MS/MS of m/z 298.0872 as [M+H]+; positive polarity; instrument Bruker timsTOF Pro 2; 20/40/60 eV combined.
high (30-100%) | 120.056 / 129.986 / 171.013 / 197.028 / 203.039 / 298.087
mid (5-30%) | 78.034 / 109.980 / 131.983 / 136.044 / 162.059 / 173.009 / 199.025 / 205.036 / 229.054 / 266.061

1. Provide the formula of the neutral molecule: C12H13ClFN5O
2. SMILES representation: COC1CC(c2ncn[nH]2)N(c2ncc(Cl)cc2F)C1
